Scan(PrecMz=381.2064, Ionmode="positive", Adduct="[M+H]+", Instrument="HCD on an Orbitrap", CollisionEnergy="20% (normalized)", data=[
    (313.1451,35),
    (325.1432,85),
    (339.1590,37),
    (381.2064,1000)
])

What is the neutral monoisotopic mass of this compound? 380.1988. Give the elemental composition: C24H28O4. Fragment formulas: 339.1590 C21H23O4+, 325.1432 C20H21O4+, 313.1451 C19H21O4+. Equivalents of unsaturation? 11. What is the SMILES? C=CC(C)(C)c1cc2c(O)c3c(c(C(C)(C)C=C)c2oc1=O)OC(C)(C)C=C3. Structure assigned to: Clausarin.
